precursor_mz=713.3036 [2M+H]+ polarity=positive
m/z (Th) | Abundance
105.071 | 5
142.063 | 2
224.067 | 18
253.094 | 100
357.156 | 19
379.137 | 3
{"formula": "C18H20N4O4", "precursor_ion": "C36H41N8O8+", "fragments": "357.156 C18H21N4O4+; 253.094 C10H13N4O4+; 224.067 C9H10N3O4+; 105.071 C8H9+", "smiles": "CC(c1ccccc1)N1CC(C(=O)Nc2ccn(CC(=O)O)n2)CC1=O", "instrument": "Bruker timsTOF Pro 2", "collision_energy": "40 eV", "ccs": "249.4"}
